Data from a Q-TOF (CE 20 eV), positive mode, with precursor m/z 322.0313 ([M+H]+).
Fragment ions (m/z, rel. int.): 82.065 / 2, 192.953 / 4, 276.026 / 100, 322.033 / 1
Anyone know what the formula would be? C12H13ClFNO4S
Deduced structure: c1(Cl)ccc(F)cc1S(=O)(=O)N1CCC(C)(C(=O)O)C1
Q: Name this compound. 1-(2-chloro-5-fluorobenzenesulfonyl)-3-methylpyrrolidine-3-carboxylic acid
